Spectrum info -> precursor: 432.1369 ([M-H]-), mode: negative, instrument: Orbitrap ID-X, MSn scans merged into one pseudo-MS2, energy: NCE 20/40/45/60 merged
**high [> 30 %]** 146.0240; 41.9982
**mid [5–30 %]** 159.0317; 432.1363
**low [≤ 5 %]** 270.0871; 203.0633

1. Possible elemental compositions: C16H19N9O6 (-3.8 ppm), C24H23N3O3S (-4.2 ppm), C20H29Cl2NO5 (+4.4 ppm); 102 CHNOPSFCl formulas within 5 ppm
2. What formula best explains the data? C24H23N3O3S
3. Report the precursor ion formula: C24H22N3O3S-
4. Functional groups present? amide, imide, benzene ring, thiazole
5. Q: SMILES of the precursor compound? Cc1ccc(-c2nc(NC(=O)C(C(C)C)N3C(=O)c4ccccc4C3=O)sc2C)cc1
